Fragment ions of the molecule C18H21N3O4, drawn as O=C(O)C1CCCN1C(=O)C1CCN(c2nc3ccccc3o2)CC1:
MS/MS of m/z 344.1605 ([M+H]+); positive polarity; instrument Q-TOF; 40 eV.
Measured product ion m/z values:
147.056 74 C8H7N2O+
173.072 20 C10H9N2O+
201.103 100 C12H13N2O+
229.098 52 C13H13N2O2+
247.109 15
344.161 7 C18H22N3O4+
Collision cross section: 171.8
